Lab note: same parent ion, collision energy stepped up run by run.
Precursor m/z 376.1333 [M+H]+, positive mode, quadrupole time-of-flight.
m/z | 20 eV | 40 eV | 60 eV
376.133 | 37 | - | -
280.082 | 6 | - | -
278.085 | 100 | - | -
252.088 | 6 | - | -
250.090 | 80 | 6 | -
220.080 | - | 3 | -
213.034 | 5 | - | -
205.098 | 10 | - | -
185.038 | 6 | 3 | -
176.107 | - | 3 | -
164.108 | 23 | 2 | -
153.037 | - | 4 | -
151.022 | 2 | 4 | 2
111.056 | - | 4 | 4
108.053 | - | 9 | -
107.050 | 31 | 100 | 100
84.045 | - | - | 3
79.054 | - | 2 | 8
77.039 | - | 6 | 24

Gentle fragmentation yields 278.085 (C14H16NO3S+) as the main ion, while stronger fragmentation makes 107.050 (C7H7O+) the main ion.
Question: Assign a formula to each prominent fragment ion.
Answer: 278.085 C14H16NO3S+; 250.090 C13H16NO2S+; 164.108 C10H14NO+; 107.050 C7H7O+; 77.039 C6H5+
Question: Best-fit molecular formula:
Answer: C18H21N3O4S
Question: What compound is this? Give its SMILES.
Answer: c1ccc(CN(C(=O)CSCC(=O)Nc2cc(C)on2)C2CC2)cc1O
